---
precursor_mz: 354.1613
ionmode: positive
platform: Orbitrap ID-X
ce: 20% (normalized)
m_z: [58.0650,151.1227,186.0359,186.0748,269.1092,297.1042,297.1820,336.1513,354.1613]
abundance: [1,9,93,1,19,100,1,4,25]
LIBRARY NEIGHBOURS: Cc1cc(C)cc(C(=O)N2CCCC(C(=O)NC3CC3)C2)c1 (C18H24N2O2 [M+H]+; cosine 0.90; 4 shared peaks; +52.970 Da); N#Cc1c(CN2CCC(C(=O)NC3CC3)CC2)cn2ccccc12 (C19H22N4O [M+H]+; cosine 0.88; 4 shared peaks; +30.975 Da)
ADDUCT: [M+H]+
CANDIDATE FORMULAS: C14H28ClN3O3S (+0.1 ppm), C21H24NO2P (-1.3 ppm), C14H25ClF5NO (-1.3 ppm), C17H21F2N3O3 (-3.0 ppm), C19H25ClFNO2 (-5.0 ppm); 30 CHNOPSFCl formulas within 5 ppm
FORMULA: C17H21F2N3O3
PRECURSOR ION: C17H22F2N3O3+
NEUTRAL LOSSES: H2O (water) to 336.1513
SMILES: C1CC(C(=O)NC2CC2)CN(C(=O)c2cccnc2OCC(F)F)C1
